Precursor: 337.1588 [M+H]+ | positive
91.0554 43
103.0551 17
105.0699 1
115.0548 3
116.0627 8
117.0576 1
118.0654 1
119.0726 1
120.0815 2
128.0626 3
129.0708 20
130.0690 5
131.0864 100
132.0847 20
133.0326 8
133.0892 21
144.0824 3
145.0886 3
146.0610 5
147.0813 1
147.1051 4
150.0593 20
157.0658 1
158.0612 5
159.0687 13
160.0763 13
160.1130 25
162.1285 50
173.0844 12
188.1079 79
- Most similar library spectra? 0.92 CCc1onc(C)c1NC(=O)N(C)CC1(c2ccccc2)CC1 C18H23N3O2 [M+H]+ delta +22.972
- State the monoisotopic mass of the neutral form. 336.1508
- Which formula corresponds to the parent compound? C17H24N2O3S
- rdbe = 7
- Give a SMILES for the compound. CN(CC1(c2ccccc2)CC1)C(=O)NCC1CCCS1(=O)=O
- Instrument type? Bruker timsTOF Pro 2
- CE: 40 eV
- CCS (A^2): 171.1
